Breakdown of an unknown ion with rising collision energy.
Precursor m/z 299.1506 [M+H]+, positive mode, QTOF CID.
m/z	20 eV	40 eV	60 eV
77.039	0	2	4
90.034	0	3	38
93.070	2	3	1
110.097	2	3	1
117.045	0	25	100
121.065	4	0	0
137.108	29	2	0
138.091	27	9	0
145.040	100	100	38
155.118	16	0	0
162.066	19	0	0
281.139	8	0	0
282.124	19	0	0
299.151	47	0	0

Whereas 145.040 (C8H5N2O+) is the most intense fragment under gentle conditions, 117.045 (C7H5N2+) prevails under harsh ones.
{"formula": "C16H18N4O2", "name": "N-[(2S,3R)-2-cyclopropyl-6-oxopiperidin-3-yl]-1H-pyrrolo[2,3-b]pyridine-2-carboxamide", "smiles": "O=C1CCC(NC(=O)c2cc3cccnc3[nH]2)C(C2CC2)N1"}
